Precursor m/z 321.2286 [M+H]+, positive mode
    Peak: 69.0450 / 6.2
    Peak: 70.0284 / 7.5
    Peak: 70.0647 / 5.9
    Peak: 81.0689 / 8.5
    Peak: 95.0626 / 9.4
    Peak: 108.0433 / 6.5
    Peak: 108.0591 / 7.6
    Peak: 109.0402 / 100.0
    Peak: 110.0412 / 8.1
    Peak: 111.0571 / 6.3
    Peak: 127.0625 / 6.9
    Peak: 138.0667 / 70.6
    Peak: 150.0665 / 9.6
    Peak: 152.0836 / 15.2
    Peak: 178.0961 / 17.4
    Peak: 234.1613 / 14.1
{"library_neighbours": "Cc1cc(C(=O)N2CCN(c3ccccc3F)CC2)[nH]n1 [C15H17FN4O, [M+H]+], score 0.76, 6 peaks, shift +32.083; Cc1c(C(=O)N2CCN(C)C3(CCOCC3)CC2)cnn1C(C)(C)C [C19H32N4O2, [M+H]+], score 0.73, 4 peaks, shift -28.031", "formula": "C17H28N4O2", "precursor_ion": "C17H29N4O2+", "fragments": "234.1613 C13H20N3O+; 152.0836 C7H10N3O+; 150.0665 C7H8N3O+; 138.0667 C6H8N3O+; 109.0402 C5H5N2O+", "smiles": "COc1ccnc(N2CCC(CCCN3CCOCC3)CC2)n1", "instrument": "Bruker timsTOF Pro 2", "collision_energy": "60 eV", "ccs": "184.2"}
